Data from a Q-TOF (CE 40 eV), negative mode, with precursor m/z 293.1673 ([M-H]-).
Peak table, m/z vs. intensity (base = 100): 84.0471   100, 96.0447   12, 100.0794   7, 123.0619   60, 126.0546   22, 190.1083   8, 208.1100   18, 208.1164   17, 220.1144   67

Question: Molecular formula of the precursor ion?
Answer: C16H22FN2O2-
Question: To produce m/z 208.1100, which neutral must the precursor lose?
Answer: CH8FNO2
Question: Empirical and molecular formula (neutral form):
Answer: C16H23FN2O2
Question: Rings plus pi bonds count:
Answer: 6
Question: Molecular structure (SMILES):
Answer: CNC(=O)CCCC(=O)NC(C)c1cc(C)c(F)c(C)c1
